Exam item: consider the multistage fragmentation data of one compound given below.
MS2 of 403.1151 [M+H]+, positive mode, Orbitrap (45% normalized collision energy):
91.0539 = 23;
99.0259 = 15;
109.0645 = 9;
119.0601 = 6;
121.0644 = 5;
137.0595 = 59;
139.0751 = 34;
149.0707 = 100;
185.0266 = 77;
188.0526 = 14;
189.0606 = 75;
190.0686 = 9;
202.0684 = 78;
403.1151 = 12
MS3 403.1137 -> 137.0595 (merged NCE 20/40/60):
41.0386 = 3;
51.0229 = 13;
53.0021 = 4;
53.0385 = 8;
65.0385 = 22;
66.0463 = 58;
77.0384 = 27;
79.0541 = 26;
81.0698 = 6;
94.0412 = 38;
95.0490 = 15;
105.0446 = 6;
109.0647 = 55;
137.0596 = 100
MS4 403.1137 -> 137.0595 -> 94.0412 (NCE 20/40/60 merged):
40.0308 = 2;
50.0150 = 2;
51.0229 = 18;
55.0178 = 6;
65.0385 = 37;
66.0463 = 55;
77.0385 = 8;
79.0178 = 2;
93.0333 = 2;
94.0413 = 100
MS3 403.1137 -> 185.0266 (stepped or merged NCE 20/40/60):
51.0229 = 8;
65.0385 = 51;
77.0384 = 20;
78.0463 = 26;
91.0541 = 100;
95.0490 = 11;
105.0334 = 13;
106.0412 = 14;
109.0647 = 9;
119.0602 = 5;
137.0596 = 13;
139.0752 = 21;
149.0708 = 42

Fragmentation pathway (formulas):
C20H23N2O3S2+ -(C12H14N2S)-> C8H9O3S+
Anyone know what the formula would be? C20H22N2O3S2
Report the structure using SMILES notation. C(CNS(=O)(=O)c1ccc(OC)c(C)c1)c1sc(-c2ccccc2)nc1C
